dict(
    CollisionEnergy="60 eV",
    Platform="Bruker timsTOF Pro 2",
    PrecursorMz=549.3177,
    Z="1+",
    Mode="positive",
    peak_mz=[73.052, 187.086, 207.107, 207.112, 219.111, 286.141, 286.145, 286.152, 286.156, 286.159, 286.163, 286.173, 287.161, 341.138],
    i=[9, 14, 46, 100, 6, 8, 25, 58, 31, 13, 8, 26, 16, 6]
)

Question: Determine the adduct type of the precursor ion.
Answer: [2M+Na]+
Question: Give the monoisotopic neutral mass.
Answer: 263.1634
Question: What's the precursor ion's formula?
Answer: C28H42N6NaO4+
Question: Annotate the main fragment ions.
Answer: 286.152 C14H21N3NaO2+; 207.112 C11H15N2O2+; 187.086 C11H11N2O+
Question: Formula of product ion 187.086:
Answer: C11H11N2O+
Question: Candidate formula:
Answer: C14H21N3O2
Question: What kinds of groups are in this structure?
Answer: amide, lactam
Question: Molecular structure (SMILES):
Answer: C(C(=O)NCc1ccc[nH]1)C(C)N1CCCCC1=O
